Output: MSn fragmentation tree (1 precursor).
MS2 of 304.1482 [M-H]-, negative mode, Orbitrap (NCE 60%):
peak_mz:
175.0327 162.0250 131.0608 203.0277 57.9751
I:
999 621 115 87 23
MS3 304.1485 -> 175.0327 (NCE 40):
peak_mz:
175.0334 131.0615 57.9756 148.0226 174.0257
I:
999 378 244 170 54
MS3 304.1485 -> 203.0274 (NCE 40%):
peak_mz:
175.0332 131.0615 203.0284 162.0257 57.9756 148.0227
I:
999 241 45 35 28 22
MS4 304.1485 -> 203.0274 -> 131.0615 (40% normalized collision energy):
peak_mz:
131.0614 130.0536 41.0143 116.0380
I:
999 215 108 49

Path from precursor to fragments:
C16H22N3OS- -(C7H15NO)-> C9H7N2S-
C16H22N3OS- -(C6H15N)-> C10H7N2OS- -(C2OS)-> C8H7N2-
1. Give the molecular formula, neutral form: C16H23N3OS
2. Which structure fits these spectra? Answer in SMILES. Cc1ccc2nc(SCC(=O)N(C(C)C)C(C)C)[nH]c2c1
